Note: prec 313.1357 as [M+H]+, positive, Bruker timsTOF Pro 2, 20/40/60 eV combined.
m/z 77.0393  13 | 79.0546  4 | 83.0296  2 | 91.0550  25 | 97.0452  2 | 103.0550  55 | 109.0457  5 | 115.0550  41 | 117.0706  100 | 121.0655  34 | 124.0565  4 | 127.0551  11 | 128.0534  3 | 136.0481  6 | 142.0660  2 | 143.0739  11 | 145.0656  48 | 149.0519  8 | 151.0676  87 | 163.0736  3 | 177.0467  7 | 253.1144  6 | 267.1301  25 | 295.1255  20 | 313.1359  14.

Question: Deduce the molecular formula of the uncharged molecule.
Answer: C18H17FN2O2
Question: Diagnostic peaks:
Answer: 109.0457 = fluorobenzyl
Question: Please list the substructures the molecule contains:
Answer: alcohol; benzene ring; aryl fluoride
Question: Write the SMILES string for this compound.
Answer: Cc1ccc(-c2noc(CC(O)Cc3ccccc3)n2)c(F)c1
